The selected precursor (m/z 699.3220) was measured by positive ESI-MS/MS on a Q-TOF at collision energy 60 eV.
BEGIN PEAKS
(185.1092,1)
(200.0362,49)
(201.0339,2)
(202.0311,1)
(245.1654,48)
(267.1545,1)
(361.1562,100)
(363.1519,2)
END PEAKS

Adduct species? [2M+Na]+. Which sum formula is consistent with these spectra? C17H26N2O3S. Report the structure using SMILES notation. CCS(=O)(=O)CC(C)NC(=O)N1CCC(c2ccccc2)CC1.
